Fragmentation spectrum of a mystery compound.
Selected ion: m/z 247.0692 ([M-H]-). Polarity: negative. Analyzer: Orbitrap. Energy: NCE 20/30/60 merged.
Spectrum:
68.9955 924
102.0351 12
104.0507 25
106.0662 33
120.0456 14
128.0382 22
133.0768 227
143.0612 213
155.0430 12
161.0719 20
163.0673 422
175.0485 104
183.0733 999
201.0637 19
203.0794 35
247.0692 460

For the [M-H]- case the neutral comes to 247.0692 + 1.0073 = 248.0765 Da.
8 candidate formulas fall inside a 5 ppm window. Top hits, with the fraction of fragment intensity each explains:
C5H12ClF3N6 +0.3 ppm, 86%
C13H10F2N2O +1.4 ppm, 64%
C10H11F3N2O2 -3.2 ppm, 93%
Anyone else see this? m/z 175.0485 fits C7H6F3N2- from C10H11F3N2O2 but nothing from C5H12ClF3N6.
Formula C10H11F3N2O2 matches the most product ion signal (-3.2 ppm, 5 rings plus double bonds).
Observed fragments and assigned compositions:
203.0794 C9H10F3N2-, loss of carbon dioxide (CO2)
183.0733 C9H9F2N2-, loss of CHFO2
175.0485 C7H6F3N2-, loss of C3H4O2
163.0673 C9H8FN2-, loss of CH2F2O2
143.0612 C9H7N2-, loss of CH3F3O2
133.0768 C8H9N2-, loss of C2HF3O2
68.9955 CF3-, loss of C9H10N2O2
In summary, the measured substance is CC(C(=O)O)n1nc(C(F)(F)F)c2c1CCC2, of composition C10H11F3N2O2.
